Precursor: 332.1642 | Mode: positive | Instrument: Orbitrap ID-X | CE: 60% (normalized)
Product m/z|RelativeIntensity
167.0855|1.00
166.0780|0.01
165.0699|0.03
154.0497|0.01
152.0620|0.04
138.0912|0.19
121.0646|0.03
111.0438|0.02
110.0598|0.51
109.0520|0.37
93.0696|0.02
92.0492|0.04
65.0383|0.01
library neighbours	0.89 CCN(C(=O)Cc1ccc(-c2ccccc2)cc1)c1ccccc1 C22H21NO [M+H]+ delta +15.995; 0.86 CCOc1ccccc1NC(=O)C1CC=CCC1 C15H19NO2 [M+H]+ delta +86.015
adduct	[M+H]+
candidate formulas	C22H21NO2 (-0.9 ppm), C13H23FN5O2P (-1.3 ppm), C12H27FNO6P (+2.8 ppm), C17H24F3NS (-3.7 ppm); 21 CHNOPSFCl formulas within 5 ppm
formula	C22H21NO2
groups	amide, benzene ring
smiles	CCOc1ccccc1NC(=O)Cc1ccc(-c2ccccc2)cc1
name	N-(2-ethoxyphenyl)-2-(4-phenylphenyl)acetamide
